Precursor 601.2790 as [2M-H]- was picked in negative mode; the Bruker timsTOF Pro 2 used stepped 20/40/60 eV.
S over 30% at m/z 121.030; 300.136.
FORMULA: C16H19N3O3
SMILES: c12ccc(O)cc1OCCN(C(=O)c1cnn(C(C)C)c1)C2
NAME: 4-[1-(propan-2-yl)-1H-pyrazole-4-carbonyl]-2,3,4,5-tetrahydro-1,4-benzoxazepin-8-ol
